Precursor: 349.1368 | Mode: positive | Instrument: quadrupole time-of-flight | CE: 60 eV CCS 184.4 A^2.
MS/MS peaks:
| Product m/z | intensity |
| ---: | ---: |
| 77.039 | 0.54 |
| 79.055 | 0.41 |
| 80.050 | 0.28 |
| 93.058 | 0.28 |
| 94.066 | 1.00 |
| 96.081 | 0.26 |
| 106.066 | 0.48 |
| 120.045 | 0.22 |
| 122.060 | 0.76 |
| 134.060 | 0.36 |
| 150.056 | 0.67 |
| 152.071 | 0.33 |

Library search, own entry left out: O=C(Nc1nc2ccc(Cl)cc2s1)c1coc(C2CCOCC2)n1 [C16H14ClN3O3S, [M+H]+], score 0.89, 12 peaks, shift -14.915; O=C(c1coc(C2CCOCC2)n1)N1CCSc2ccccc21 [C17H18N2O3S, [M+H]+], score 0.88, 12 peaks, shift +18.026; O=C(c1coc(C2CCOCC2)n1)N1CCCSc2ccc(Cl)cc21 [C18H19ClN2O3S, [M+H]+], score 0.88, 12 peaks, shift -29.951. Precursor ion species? [M+H]+. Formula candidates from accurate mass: C17H23ClF2O3 (-2.5 ppm), C18H18F2N2O3 (+2.8 ppm), C9H23F2N6O2PS (-3.9 ppm), C14H25N2O4PS (+6.5 ppm), C10H20N8O4S (-9.5 ppm); 84 CHNOPSFCl formulas within 10 ppm. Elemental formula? C18H18F2N2O3. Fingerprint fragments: 77.039 = phenyl. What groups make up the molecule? amide, benzene ring, aryl fluoride. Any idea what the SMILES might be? O=C(c1coc(C2CCOCC2)n1)N1CCc2c(F)cc(F)cc2C1.
